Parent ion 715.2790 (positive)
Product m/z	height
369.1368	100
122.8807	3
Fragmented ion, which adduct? [2M+Na]+. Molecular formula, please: C17H22N4O2S. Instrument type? Bruker timsTOF Pro 2. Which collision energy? 40 eV. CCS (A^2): 266.2.
